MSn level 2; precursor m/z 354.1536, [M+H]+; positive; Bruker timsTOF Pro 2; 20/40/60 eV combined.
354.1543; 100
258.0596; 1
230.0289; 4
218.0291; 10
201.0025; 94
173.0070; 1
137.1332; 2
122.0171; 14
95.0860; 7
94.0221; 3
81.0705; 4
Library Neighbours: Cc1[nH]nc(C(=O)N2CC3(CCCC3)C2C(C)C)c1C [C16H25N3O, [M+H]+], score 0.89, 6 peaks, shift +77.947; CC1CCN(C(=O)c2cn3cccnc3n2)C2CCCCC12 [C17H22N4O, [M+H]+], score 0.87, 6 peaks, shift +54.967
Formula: C18H24FNO3S
Fragments: 230.0289 C9H9FNO3S+, 218.0291 C8H9FNO3S+, 201.0025 C8H6FO3S+, 122.0171 C7H3FO+, 95.0860 C7H11+, 81.0705 C6H9+
Smiles: CS(=O)(=O)c1ccc(F)c(C(=O)N2CCCC2C2CCCCC2)c1
Name: 2-cyclohexyl-1-(2-fluoro-5-methanesulfonylbenzoyl)pyrrolidine
